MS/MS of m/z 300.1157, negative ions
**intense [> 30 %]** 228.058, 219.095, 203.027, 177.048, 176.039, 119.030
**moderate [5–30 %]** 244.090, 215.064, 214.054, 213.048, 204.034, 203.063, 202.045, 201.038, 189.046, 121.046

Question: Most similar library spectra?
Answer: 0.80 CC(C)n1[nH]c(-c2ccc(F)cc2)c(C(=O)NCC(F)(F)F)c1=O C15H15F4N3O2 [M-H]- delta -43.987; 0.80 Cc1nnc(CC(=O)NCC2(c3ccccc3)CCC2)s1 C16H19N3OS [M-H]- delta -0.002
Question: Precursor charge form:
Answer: [M-H]-
Question: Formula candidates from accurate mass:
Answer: C17H20NO2P (-0.6 ppm), C16H16FN3O2 (+1.1 ppm), C9H24N3O4PS (+1.5 ppm), C13H17F2N3O3 (-2.7 ppm); 33 CHNOPSFCl formulas within 10 ppm
Question: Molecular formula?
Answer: C16H16FN3O2
Question: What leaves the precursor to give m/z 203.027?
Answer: C6H11N
Question: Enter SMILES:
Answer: C#CCNC(=O)c1c(-c2ccc(F)cc2)[nH]n(C(C)C)c1=O
Question: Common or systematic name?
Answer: 5-(4-fluorophenyl)-3-oxo-N-(prop-2-yn-1-yl)-2-(propan-2-yl)-2,3-dihydro-1H-pyrazole-4-carboxamide
Question: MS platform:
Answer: Bruker timsTOF Pro 2
Question: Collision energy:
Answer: 40 eV
Question: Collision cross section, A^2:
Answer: 174.3
